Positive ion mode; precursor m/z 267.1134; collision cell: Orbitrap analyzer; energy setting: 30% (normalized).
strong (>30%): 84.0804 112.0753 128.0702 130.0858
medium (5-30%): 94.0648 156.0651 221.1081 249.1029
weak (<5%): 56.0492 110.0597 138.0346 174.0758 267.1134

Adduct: [M+H]+
Neutral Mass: 266.1067
Formula: C13H15FN2O3
Precursor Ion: C13H16FN2O3+
Fragments: 249.1029 C13H14FN2O2+, 221.1081 C12H14FN2O+, 156.0651 C7H10NO3+, 130.0858 C6H12NO2+, 128.0702 C6H10NO2+, 112.0753 C6H10NO+, 94.0648 C6H8N+, 84.0804 C5H10N+
Diagnostic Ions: 84.0804 = tetrahydropyridinium (piperidine type)
Smiles: O=C(O)C1CCCN(C(=O)Nc2ccccc2F)C1
